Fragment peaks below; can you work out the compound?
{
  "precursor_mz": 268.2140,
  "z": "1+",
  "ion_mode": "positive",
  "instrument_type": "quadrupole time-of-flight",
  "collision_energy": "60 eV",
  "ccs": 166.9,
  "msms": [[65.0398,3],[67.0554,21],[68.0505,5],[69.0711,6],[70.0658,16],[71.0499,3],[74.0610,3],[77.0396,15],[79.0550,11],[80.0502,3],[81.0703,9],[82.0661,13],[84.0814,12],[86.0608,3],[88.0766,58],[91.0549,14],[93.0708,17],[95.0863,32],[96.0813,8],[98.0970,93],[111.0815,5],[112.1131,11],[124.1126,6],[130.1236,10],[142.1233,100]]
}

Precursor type [M+H]+; M(neutral) = 268.2140 - 1.0073 = 267.2067 Da.
We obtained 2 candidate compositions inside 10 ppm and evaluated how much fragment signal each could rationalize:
C10H26FN5O2 -1.2 ppm, 19%
C13H25N5O +3.0 ppm, 100%
Assigned: C13H25N5O; ppm error +3.0; rings + double bonds 4.
Annotated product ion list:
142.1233 C8H16NO+, loss of C5H10N4
98.0970 C6H12N+, loss of C7H14N4O
95.0863 C7H11+, loss of C6H15N5O
93.0708 C7H9+, loss of C6H17N5O
88.0766 C4H10NO+, loss of C9H16N4
70.0658 C4H8N+, loss of C9H18N4O
67.0554 C5H7+, loss of C8H19N5O
Here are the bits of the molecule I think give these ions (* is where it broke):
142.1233 *CN1CCCCCC1CO
98.0970 *C1CCCCCN1*
67.0554 *CCCCC*
Result: {1-[(1-tert-butyl-1H-1,2,3,4-tetrazol-5-yl)methyl]azepan-2-yl}methanol | C13H25N5O | CC(C)(C)n1nnnc1CN1CCCCCC1CO
